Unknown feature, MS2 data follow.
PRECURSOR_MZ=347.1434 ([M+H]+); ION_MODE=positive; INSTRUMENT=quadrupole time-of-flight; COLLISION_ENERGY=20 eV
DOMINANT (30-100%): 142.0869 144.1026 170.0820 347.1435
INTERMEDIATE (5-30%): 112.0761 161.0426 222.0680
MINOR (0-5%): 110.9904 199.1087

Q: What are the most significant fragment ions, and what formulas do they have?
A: 170.0820 C8H12NO3+, 161.0426 C10H9S+, 144.1026 C7H14NO2+, 142.0869 C7H12NO2+, 112.0761 C6H10NO+
Q: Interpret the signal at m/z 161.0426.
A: C10H9S+
Q: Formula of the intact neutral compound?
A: C18H22N2O3S
Q: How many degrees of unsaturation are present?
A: 9
Q: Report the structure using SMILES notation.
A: N(CCc1csc2ccccc12)C(=O)N1CCC(C(=O)OC)CC1
